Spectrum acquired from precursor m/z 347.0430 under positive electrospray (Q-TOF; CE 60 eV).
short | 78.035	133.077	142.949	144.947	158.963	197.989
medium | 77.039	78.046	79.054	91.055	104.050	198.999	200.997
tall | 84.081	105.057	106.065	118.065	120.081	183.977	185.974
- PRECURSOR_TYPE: [M+H]+
- Based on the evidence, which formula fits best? C13H19BrN2O2S
- In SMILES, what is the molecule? CN(C)c1ccc(Br)c(S(=O)(=O)N2CCCCC2)c1
